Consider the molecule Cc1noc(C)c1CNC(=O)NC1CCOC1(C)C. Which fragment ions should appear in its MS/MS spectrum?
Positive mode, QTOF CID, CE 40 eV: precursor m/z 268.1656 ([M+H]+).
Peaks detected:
# Big peaks
68.050 [C4H6N+] / 81.070 [C6H9+] / 86.097 [C5H12N+] / 98.060 [C5H8NO+] / 98.097 [C6H12N+] / 99.081 [C6H11O+] / 110.060 [C6H8NO+] / 116.107 [C6H14NO+]
# Mid-size peaks
69.070 [C5H9+] / 70.065 [C4H8N+] / 79.054 [C6H7+] / 82.065 [C5H8N+] / 83.073 [C5H9N+] / 96.081 [C6H10N+]
# Small peaks
141.102 [C7H13N2O+] / 153.065 [C7H9N2O2+] / 159.113 [C7H15N2O2+]
